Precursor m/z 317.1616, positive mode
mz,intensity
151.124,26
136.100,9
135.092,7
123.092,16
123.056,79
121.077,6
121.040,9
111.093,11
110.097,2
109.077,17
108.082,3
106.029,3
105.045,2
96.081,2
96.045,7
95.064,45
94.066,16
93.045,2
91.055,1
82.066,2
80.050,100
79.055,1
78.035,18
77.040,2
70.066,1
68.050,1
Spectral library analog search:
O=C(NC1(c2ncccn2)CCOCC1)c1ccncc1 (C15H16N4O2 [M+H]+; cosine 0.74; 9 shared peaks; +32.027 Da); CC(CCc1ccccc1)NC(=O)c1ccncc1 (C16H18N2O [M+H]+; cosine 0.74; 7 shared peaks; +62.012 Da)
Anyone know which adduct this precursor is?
[M+H]+
Which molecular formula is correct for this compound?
C16H20N4O3
Unsaturation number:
9
Q: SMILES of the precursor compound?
CCC(NC(=O)c1cc(C(=O)O)ccn1)c1c(C)nn(C)c1C
Instrument:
Bruker timsTOF Pro 2
Energy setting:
60 eV
Collision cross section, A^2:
183.2
